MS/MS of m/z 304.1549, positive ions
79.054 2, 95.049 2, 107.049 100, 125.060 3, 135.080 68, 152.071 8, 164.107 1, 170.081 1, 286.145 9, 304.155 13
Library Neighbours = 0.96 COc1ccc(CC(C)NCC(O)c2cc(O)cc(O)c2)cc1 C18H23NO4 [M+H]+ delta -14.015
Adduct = [M+H]+
Formula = C17H21NO4
Fragments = 286.145 C17H20NO3+, 135.080 C9H11O+, 107.049 C7H7O+
Class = Benzenoids > Benzene and substituted derivatives > Phenethylamines
Smiles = CC(Cc1ccc(O)cc1)NCC(O)c1cc(O)cc(O)c1
Name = fenoterol
Instrument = Orbitrap ID-X
Collision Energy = NCE 20/30/60 merged
